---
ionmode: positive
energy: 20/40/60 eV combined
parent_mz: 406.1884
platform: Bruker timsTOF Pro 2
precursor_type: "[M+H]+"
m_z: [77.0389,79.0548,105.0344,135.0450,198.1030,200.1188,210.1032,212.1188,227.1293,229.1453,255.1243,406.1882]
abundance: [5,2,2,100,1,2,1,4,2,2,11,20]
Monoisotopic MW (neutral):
405.1801
What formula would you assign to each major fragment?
255.1243 C14H15N4O+, 212.1188 C13H14N3+, 135.0450 C8H7O2+, 77.0389 C6H5+
Identify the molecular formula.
C22H23N5O3
Substructure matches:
urea; benzene ring; piperidine
Resolved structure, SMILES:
O=C(NCc1ccc2c(c1)OCO2)N1CCCC(c2n[nH]c(-c3ccccc3)n2)C1
